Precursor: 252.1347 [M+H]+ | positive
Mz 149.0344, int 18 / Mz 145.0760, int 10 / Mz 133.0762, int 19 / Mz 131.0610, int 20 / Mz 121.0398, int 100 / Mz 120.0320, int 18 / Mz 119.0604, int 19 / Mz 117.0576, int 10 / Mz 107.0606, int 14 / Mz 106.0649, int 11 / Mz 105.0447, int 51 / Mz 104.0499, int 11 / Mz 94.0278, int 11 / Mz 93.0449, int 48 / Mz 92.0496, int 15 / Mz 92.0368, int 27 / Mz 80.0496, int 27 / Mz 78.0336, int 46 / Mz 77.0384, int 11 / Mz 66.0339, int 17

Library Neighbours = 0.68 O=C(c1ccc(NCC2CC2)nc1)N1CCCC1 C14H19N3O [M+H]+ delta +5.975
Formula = C12H17N3O3
Fragments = 133.0762 C8H9N2+, 121.0398 C6H5N2O+, 119.0604 C7H7N2+, 105.0447 C6H5N2+, 93.0449 C5H5N2+, 92.0368 C5H4N2+, 80.0496 C5H6N+, 78.0336 C5H4N+
Smiles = c1(NCC2(C)COC2)cnc(OC)c(C(N)=O)c1
Instrument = Bruker timsTOF Pro 2
Collision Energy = 60 eV
Ccs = 162.1
